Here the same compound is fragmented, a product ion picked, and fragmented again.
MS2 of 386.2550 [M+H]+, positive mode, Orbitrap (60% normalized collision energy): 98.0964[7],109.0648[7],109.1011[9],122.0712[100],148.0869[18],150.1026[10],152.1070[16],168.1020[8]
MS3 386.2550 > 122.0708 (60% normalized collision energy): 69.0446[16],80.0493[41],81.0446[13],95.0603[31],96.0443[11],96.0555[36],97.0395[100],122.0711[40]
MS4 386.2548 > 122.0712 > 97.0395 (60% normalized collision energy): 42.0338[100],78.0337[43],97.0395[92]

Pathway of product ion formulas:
C21H32N5O2+ -(C15H24N2O2)-> C6H8N3+
1. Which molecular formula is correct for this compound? C21H31N5O2
2. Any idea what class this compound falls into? Piperazines
3. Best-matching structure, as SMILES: O=C1CC2(CCCC2)CC(=O)N1CCCCN1CCN(c2ncccn2)CC1
4. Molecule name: buspirone
